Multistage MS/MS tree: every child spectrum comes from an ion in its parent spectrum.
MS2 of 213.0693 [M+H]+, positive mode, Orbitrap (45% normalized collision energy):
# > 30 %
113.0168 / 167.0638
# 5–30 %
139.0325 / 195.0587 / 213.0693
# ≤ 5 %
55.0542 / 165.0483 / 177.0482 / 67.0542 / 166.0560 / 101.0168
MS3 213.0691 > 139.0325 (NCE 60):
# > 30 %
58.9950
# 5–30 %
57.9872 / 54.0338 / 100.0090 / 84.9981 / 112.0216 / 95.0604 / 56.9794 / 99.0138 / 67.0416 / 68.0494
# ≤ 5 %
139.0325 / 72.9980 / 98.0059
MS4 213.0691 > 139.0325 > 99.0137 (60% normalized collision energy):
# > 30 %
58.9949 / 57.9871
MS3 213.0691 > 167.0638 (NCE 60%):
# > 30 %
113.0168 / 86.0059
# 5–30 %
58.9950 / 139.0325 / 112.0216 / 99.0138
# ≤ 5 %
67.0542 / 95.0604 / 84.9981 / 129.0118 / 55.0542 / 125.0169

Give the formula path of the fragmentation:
C9H13N2O2S+ -(C3H6O2)-> C6H7N2S+ -(C2H2N)-> C4H5NS+
C9H13N2O2S+ -(CH2O2)-> C8H11N2S+
formula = C9H12N2O2S
smiles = O=C(O)C1CCN(c2nccs2)CC1
name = 1-(1,3-thiazol-2-yl)piperidine-4-carboxylic Acid
